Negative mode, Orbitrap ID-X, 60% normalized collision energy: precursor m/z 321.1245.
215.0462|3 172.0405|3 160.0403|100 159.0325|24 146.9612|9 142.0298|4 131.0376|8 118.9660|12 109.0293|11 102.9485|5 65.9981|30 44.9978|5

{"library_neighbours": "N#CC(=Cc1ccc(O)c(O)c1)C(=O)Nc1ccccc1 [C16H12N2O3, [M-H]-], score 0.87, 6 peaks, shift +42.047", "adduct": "[M-H]-", "neutral_mass": "322.1317", "candidate_formulas": "C19H18N2O3 (+0.1 ppm), C16H19FN2O4 (-3.4 ppm), C12H15FN8O2 (+4.9 ppm), C16H25ClF2S (-4.9 ppm); 24 CHNOPSFCl formulas within 5 ppm", "formula": "C19H18N2O3", "class": "Hydroxycinnamic acids and derivatives", "smiles": "N#CC(=Cc1ccc(O)c(O)c1)C(=O)NCCCc1ccccc1", "name": "TYRPHOSTIN AG 555"}
